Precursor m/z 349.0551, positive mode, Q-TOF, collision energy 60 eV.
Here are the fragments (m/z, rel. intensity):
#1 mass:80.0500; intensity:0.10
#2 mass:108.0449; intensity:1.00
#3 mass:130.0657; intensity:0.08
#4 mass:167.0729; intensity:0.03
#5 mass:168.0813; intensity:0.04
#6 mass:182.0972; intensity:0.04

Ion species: [M+H]+
Precursor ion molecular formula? C16H18BrN2O2+
For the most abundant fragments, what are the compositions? 130.0657 C9H8N+, 108.0449 C6H6NO+, 80.0500 C5H6N+
Suggest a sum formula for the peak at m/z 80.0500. C5H6N+
Which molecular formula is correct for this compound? C16H17BrN2O2
Degree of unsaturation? 9
What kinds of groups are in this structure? amide; benzene ring; morpholine; aryl bromide
Q: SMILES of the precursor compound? [nH]1ccc(C(=O)N2CCOC(c3ccccc3Br)C2)c1C
